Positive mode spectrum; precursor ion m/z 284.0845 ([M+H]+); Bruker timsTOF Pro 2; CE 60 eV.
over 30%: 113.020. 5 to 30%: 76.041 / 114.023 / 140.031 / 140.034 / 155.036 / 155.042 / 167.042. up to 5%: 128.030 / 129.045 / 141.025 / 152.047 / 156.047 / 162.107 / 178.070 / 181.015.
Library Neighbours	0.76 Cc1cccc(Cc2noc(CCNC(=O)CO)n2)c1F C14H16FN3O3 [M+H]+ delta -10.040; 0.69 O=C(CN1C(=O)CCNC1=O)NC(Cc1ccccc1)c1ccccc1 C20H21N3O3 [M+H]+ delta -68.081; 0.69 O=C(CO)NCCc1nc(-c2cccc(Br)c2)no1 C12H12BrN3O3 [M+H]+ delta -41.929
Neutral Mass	283.0768
Formula	C12H11F2N3O3
Smiles	O=C(CO)NCCc1nc(-c2cc(F)cc(F)c2)no1
